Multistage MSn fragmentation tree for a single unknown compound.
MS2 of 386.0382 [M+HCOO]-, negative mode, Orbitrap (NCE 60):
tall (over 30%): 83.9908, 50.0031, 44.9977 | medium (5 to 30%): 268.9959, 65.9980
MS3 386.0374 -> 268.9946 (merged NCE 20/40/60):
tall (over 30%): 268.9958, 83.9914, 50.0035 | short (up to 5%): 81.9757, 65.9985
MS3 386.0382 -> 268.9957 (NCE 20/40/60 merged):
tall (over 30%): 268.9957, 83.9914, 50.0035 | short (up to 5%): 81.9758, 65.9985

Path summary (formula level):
C15H14ClFN3O4S- -(C4H7NO3)-> C11H7ClFN2OS-
Q: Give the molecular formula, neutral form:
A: C14H13ClFN3O2S
Q: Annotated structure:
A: CCNC(=O)c1nc(C(=O)NCc2ccc(F)c(Cl)c2)cs1
